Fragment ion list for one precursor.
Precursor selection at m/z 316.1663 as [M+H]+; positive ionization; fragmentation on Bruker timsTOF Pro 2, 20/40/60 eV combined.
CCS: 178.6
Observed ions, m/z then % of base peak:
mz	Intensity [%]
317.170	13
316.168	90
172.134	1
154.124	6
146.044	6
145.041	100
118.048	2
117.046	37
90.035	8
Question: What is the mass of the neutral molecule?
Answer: 315.1583
Question: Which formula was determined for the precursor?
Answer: C17H22N3O3+
Question: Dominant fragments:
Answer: 145.041 C8H5N2O+; 117.046 C7H5N2+; 90.035 C6H4N+
Question: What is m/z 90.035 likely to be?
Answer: C6H4N+
Question: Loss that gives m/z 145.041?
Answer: C9H17NO2
Question: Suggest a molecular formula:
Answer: C17H21N3O3
Question: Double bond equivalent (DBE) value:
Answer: 9
Question: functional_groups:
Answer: amide, alcohol, pyridine, piperidine
Question: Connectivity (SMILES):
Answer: O=C(c1cc2cccnc2[nH]1)N1CC(O)CC2(CCOCC2)C1
Question: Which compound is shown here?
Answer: 2-{1H-pyrrolo[2,3-b]pyridine-2-carbonyl}-9-oxa-2-azaspiro[5.5]undecan-4-ol
